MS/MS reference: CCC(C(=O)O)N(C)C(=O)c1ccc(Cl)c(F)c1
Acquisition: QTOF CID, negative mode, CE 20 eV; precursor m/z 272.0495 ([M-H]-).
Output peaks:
108.984;28 [C6H2Cl-] 128.991;1000 [C6H3ClF-] 172.077;238 [C11H10NO-] 185.005;285 192.083;432 [C11H11FNO-] 200.065;48 [C10H12ClFN-] 208.053;140 [C11H11ClNO-] 213.036;29 [C10H9ClFNO-] 226.044;79 [C11H10ClFNO-] 228.060;209 [C11H12ClFNO-] 272.049;328 [C12H12ClFNO3-]
